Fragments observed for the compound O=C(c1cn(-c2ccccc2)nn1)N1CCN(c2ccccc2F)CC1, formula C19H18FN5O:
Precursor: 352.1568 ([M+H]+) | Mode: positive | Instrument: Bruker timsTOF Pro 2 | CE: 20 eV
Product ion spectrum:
strong (>30%): 146.060 179.099
medium (5-30%): 144.045 144.081 181.114 207.094 213.103 296.157 352.159
weak (<5%): 205.078 231.094 324.151
